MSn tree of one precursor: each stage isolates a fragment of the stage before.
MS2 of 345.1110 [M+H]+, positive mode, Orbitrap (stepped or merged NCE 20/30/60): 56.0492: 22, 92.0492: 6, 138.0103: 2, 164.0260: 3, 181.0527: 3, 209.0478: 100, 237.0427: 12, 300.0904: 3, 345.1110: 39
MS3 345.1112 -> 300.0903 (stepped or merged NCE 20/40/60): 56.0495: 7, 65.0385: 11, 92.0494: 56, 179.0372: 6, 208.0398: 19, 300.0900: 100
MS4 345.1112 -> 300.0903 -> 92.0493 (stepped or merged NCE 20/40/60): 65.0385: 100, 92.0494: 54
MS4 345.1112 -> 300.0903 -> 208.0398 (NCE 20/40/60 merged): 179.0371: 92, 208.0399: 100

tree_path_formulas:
C17H18ClN4O2+ -(CH3NO)-> C16H15ClN3O+ -(C10H9ClN2O)-> C6H6N+
C17H18ClN4O2+ -(CH3NO)-> C16H15ClN3O+ -(C6H6N)-> C10H9ClN2O+
Question: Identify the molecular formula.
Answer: C17H17ClN4O2
Question: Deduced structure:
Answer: O=C(CN1CCN(c2cccc(Cl)c2)C1=O)NCc1cccnc1
